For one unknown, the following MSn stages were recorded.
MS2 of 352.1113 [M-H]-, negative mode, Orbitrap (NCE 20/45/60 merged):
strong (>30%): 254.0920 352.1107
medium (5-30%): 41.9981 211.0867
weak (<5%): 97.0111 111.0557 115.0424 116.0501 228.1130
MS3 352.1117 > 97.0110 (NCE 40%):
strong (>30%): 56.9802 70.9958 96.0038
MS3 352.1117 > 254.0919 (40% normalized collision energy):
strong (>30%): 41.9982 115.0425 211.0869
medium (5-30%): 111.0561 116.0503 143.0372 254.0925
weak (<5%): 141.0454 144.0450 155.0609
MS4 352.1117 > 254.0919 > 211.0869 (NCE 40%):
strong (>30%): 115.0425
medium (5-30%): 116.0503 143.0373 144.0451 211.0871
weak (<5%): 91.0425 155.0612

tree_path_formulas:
C19H18N3O2S- -(C14H13N3O2)-> C5H5S-
C19H18N3O2S- -(C5H6S)-> C14H12N3O2- -(CHNO)-> C13H11N2O-
formula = C19H19N3O2S
smiles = O=C(Cc1ccsc1)NC1CCN(C(=O)c2ccc3cc[nH]c3c2)C1
